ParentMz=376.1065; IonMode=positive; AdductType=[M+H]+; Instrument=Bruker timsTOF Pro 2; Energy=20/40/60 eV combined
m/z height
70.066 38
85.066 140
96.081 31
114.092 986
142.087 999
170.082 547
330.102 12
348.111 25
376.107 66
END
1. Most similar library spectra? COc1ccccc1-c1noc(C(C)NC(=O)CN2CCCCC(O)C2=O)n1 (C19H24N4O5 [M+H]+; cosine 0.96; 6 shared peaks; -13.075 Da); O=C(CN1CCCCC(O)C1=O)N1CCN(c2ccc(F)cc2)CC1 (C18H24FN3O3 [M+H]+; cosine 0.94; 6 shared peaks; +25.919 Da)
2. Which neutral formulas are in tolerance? C18H18ClN3O4 (+1.7 ppm), C13H23F2NO5S2 (+1.7 ppm), C20H9N9 (+3.0 ppm), C16H14FN5O5 (+3.5 ppm), C17H15F2N5OS (+7.2 ppm); 125 CHNOPSFCl formulas within 10 ppm
3. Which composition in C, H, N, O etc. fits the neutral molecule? C18H18ClN3O4
4. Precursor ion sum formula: C18H19ClN3O4+
5. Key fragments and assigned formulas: 142.087 C7H12NO2+, 114.092 C6H12NO+, 96.081 C6H10N+, 85.066 C5H9O+, 70.066 C4H8N+
6. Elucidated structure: Cc1cc(Cl)cc2cc(-c3noc(CN4CCCCC(O)C4=O)n3)oc12
